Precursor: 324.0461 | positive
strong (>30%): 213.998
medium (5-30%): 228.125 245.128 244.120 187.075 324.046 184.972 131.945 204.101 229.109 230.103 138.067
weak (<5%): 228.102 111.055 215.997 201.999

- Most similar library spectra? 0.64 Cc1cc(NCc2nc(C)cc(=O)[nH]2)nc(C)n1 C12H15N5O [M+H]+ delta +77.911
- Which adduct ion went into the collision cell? [M+H]+
- Elemental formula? C12H14BrN5O
- Which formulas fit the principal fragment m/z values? 245.128 C12H15N5O+; 244.120 C12H14N5O+; 228.125 C12H14N5+; 213.998 C7H9BrN3+; 184.972 C6H6BrN2+
- Inferred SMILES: Cc1cc(=O)[nH]c(CNc2nc(C)nc(C)c2Br)n1
- Proper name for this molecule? 2-{[(5-bromo-2,6-dimethylpyrimidin-4-yl)amino]methyl}-6-methyl-3,4-dihydropyrimidin-4-one
- Which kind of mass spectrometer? Bruker timsTOF Pro 2
- Collision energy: 40 eV
- CCS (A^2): 165.5
